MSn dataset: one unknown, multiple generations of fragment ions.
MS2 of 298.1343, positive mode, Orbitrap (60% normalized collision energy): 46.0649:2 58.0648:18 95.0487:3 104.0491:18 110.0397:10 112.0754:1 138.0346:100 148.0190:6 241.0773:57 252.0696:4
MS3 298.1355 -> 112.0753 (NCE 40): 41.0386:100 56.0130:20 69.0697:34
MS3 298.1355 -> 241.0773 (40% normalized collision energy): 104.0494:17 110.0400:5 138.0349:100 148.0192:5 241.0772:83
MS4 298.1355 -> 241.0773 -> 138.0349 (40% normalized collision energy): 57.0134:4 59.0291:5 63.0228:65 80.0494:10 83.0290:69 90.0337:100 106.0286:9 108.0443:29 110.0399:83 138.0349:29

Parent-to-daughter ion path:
C17H17FN3O+ -(C3H7N)-> C14H10FN2O+
1. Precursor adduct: [M+H]+
2. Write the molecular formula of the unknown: C17H16FN3O
3. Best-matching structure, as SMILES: CCC(N)c1nc2cccc(F)c2c(=O)n1-c1ccccc1
